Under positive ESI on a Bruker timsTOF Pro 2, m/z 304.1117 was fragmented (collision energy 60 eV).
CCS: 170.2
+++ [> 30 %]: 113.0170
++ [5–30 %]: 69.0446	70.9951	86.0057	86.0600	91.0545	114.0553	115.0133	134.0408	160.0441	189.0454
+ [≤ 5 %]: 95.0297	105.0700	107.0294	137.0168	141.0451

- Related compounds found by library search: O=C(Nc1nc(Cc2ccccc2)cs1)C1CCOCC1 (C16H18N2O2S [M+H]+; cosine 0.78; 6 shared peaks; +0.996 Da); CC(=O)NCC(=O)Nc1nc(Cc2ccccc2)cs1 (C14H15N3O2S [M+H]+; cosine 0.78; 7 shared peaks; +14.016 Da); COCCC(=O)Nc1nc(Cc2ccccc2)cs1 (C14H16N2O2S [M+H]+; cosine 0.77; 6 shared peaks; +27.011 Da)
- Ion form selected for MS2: [M+H]+
- Monoisotopic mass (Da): 303.1041
- Molecular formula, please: C15H17N3O2S
- Which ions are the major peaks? 114.0553 C5H8NO2+; 113.0170 C4H5N2S+; 91.0545 C7H7+
- Any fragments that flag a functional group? 91.0545 = benzyl/tropylium
- Rings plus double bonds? 9
- What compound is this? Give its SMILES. CC(=O)N(C)CC(=O)Nc1nc(Cc2ccccc2)cs1
